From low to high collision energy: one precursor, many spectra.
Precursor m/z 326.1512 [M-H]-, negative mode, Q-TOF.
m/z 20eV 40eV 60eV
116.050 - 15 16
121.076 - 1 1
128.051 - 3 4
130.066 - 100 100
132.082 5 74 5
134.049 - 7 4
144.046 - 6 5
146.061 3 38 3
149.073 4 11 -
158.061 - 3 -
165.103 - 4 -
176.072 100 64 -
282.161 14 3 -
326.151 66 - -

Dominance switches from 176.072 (C10H10NO2-) to 130.066 (C9H8N-) across the collision energy range.
{"fragments": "282.161 C17H20N3O-; 176.072 C10H10NO2-; 149.073 C8H9N2O-; 146.061 C9H8NO-; 132.082 C9H10N-; 130.066 C9H8N-; 116.050 C8H6N-", "formula": "C18H21N3O3", "smiles": "Cc1nn(C)c(C)c1CC(=O)N1CC(CC(=O)O)c2ccccc21"}
